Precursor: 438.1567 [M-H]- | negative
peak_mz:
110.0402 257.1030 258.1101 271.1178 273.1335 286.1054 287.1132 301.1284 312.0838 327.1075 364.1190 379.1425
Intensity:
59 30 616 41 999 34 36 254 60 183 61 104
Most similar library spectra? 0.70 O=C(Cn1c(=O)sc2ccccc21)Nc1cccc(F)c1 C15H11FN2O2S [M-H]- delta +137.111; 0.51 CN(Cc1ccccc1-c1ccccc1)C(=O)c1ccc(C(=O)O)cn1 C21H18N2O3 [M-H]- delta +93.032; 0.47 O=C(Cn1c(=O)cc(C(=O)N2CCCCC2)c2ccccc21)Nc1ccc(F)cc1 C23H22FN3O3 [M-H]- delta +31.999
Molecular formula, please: C22H22FN5O4
Parent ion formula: C22H21FN5O4-
Fragment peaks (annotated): 301.1284 C15H17N4O3-; 287.1132 C14H15N4O3-; 273.1335 C14H17N4O2-; 271.1178 C14H15N4O2-; 258.1101 C13H14N4O2-; 110.0402 C6H5FN-
What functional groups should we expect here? amide, methoxy, benzene ring, pyrimidine, aryl fluoride
2D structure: CCCc1nc2c3cc(OC)c(OC)cc3n(CC(=O)Nc3ccc(F)cc3)c(=O)n2n1
Instrument: Orbitrap ID-X
Energy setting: NCE 30
